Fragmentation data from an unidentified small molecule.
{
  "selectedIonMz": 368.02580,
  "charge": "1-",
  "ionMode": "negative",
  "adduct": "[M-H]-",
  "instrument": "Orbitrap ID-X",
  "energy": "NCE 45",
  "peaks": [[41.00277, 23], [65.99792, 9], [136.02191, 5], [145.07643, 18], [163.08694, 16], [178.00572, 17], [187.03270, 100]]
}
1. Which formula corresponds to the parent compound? C18H12ClN3O2S
2. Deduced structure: N#Cc1c(NC(=O)c2cc(-c3ccccc3Cl)on2)sc2c1CCC2
